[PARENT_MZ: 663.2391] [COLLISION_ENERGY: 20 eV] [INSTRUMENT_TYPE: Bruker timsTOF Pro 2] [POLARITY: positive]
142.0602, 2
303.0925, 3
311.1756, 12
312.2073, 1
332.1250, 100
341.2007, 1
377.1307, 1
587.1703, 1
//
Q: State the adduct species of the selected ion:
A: [2M+H]+
Q: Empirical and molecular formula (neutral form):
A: C16H17N3O5
Q: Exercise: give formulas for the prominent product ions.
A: 332.1250 C16H18N3O5+
Q: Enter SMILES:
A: COc1ccc2c(c1)OCC(C(=O)Nc1cnn(CC(=O)O)c1)C2
